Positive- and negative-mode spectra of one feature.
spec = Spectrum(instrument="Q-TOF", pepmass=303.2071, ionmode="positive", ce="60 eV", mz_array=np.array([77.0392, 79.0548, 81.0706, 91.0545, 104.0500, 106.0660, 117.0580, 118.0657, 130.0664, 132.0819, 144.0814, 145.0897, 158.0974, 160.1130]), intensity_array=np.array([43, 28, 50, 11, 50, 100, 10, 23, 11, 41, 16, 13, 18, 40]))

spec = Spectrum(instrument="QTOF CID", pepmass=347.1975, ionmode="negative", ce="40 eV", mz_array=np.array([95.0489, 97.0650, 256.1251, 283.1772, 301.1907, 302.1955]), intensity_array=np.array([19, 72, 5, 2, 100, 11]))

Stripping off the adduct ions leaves 302.1998 from 303.2071 as [M+H]+, 302.1993 from 347.1975 as [M+HCOO]-.
1. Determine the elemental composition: C18H26N2O2
2. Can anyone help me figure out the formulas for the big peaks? from the [M+H]+ precursor, 132.0819 C9H10N+, 106.0660 C7H8N+, 104.0500 C7H6N+, 81.0706 C6H9+, 77.0392 C6H5+
3. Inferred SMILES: O=C(NC1CCN(c2ccccc2)CC1)C1(O)CCCCC1
